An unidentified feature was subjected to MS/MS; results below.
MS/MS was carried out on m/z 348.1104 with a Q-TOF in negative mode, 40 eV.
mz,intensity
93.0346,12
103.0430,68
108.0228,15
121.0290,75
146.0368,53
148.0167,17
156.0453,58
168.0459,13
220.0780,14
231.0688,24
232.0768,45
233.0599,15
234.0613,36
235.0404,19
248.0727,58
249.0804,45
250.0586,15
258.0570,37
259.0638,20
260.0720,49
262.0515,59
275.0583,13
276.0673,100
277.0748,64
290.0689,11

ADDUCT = [M-H]-
FORMULA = C18H15N5O3
SMILES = c1cc2oc(C)c(C(=O)Nc3cccc(-c4nnn[nH]4)c3)c2cc1OC
